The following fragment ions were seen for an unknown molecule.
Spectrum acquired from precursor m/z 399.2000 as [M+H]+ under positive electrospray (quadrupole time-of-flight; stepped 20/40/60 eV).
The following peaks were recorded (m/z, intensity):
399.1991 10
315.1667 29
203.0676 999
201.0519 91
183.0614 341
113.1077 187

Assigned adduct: [M+H]+. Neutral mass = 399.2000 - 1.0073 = 398.1927 Da.
Taking C22H24F2N4O from the 89 candidates at 10 ppm (+2.3 ppm error, RDBE 12).
Fragment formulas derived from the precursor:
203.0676 C13H9F2+, loss of C9H16N4O
201.0519 C13H7F2+, loss of C9H18N4O
113.1077 C6H13N2+, loss of C16H12F2N2O
The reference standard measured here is 1-[bis(4-fluorophenyl)methyl]-4-[1-(5-methyl-1,3,4-oxadiazol-2-yl)ethyl]piperazine, C22H24F2N4O, Cc1nnc(C(C)N2CCN(C(c3ccc(F)cc3)c3ccc(F)cc3)CC2)o1.
